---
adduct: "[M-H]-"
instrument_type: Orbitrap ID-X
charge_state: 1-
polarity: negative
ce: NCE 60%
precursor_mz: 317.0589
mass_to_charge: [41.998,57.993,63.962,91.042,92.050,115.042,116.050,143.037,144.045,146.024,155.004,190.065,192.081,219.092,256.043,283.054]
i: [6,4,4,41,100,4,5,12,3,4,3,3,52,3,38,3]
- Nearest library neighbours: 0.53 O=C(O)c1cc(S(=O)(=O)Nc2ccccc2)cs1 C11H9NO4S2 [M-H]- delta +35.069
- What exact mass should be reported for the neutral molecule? 318.0674
- Give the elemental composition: C15H14N2O4S
- Which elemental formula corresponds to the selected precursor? C15H13N2O4S-
- Assign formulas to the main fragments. 256.043 C14H10NO2S-; 92.050 C6H6N-; 91.042 C6H5N-
- Based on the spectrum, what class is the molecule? Cinnamic acids and derivatives
- Functional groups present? amide; aniline nitrogen; sulfonamide; benzene ring
- Structure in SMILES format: O=C(C=Cc1cccc(S(=O)(=O)Nc2ccccc2)c1)NO
- Identify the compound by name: Belinostat
